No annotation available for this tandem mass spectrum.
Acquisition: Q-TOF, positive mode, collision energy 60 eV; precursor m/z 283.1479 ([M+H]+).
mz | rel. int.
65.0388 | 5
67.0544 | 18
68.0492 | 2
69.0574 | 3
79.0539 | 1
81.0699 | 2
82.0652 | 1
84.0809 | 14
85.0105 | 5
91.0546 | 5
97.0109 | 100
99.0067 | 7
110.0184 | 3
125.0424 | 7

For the [M+H]+ case the neutral comes to 283.1479 - 1.0073 = 282.1406 Da.
Within 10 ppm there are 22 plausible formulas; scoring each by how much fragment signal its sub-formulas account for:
C14H22N2O2S +1.5 ppm, 96%
C11H20F2N2O4 +5.4 ppm, 89%
C7H19FN8OS +7.0 ppm, 93%
C16H20F2O2 -8.9 ppm, 84%
The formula C14H22N2O2S best accounts for the observed fragments, at +1.5 ppm and RDBE 5.
The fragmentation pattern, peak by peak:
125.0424 C7H9S+, loss of C7H14N2O2
97.0109 C5H5S+, loss of C9H18N2O2
85.0105 C4H5S+, loss of C10H18N2O2
84.0809 C5H10N+, loss of C9H13NO2S
67.0544 C5H7+, loss of C9H16N2O2S
65.0388 C5H5+, loss of C9H18N2O2S
Correct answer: C(=O)(NCC(C)c1ccsc1)NCC1(OC)CCC1 with formula C14H22N2O2S
